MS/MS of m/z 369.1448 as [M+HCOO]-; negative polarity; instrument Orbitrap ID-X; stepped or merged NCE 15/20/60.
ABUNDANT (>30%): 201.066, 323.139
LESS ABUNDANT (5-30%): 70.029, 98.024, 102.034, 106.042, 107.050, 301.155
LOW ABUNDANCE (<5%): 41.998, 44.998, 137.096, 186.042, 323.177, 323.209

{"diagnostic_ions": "41.998 = cyanate", "formula": "C19H20N2O3", "smiles": "COc1ccc(CC(C)(O)CNC(=O)c2cccc(C#N)c2)cc1"}
